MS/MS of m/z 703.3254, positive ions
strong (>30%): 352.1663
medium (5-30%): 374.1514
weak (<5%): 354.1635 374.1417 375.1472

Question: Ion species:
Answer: [2M+H]+
Question: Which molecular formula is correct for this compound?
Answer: C20H21N3O3
Question: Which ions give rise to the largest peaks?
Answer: 352.1663 C20H22N3O3+
Question: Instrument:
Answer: Bruker timsTOF Pro 2
Question: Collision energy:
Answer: 40 eV
Question: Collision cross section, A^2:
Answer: 258.6
